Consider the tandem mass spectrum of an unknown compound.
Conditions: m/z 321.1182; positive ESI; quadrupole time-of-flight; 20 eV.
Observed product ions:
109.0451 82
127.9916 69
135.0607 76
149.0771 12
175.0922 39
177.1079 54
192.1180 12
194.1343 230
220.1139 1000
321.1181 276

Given [M+H]+, one obtains M = 321.1182 - 1.0073 = 320.1109 Da.
Candidate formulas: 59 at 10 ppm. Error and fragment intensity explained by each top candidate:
C15H17FN4OS +0.7 ppm, 100%
C13H19F2N2O3P +2.5 ppm, 100%
C12H18F2N4O2S -2.9 ppm, 100%
C12H15F3N4O3 +4.1 ppm, 100%
C10H20N6O2S2 +6.3 ppm, 100%
Candidates C15H17FN4OS and C12H15F3N4O3 share identical fragment coverage; final call C15H17FN4OS (+0.7 ppm, RDBE 9).
Given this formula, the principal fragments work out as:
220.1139 C13H15FNO+, loss of C2H3N3S
194.1343 C12H17FN+, loss of C3HN3OS
177.1079 C12H14F+, loss of C3H4N4OS
175.0922 C12H12F+, loss of C3H6N4OS
135.0607 C9H8F+, loss of C6H10N4OS
127.9916 C3H2N3OS+, loss of C12H16FN
109.0451 C7H6F+, loss of C8H12N4OS; fluorobenzyl
Substructures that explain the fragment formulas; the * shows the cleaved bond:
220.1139 *C(=O)N1CCC(Cc2cccc(F)c2)CC1
194.1343 *N1CCC(Cc2cccc(F)c2)CC1
177.1079 *CCC(CC*)Cc1cccc(F)c1
175.0922 *CCC(CC*)Cc1cccc(F)c1
Best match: 4-[(3-fluorophenyl)methyl]-N-(1,3,4-thiadiazol-2-yl)piperidine-1-carboxamide (C15H17FN4OS), SMILES O=C(Nc1nncs1)N1CCC(Cc2cccc(F)c2)CC1
